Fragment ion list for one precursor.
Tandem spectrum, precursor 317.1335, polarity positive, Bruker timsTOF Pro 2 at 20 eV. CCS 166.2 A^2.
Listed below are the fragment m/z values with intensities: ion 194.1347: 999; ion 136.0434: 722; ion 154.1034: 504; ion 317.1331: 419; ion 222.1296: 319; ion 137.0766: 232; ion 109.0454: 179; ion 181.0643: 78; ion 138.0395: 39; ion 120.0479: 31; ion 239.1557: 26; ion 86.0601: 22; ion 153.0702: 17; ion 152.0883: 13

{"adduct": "[M+H]+", "formula": "C14H21FN2O3S", "name": "N-[1-(2-fluorophenyl)propan-2-yl]-2-methanesulfonamido-2-methylpropanamide", "smiles": "C(C)(Cc1ccccc1F)NC(=O)C(C)(C)NS(C)(=O)=O"}
